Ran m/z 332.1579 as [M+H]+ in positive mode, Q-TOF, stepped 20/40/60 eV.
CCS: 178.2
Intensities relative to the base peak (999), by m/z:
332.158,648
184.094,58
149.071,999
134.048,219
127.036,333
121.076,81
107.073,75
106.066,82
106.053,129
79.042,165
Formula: C18H19F2N3O
Smiles: CC(NC(=O)N(Cc1ccc(F)cc1F)C1CC1)c1ccncc1
